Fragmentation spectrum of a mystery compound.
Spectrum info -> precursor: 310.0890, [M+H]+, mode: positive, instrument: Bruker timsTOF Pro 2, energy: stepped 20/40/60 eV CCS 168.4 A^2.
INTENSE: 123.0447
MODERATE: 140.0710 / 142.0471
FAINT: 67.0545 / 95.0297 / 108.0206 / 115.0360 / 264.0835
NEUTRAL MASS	309.0813
FRAGMENTS	264.0835 C14H12F2NO2+; 142.0471 C7H6F2N+; 140.0710 C7H10NO2+
FORMULA	C15H13F2NO4
RDBE	9
GROUPS	carboxylic acid; amide; benzene ring; furan; aryl fluoride
SMILES	CCc1ccc(C(=O)NC(C(=O)O)c2ccc(F)c(F)c2)o1
NAME	2-(3,4-difluorophenyl)-2-[(5-ethylfuran-2-yl)formamido]acetic acid
